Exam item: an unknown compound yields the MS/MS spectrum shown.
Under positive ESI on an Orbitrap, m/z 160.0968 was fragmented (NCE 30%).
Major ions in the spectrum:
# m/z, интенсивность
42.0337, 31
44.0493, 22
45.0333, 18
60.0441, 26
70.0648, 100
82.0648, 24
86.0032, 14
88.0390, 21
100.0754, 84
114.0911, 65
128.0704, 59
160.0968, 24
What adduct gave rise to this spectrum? [M+H]+. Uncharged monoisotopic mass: 159.0895. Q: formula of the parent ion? C7H14NO3+. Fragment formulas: 114.0911 C6H12NO+, 100.0754 C5H10NO+, 70.0648 C4H8N+. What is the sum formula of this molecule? C7H13NO3. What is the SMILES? COC1(C)CN(CC(=O)O)C1.
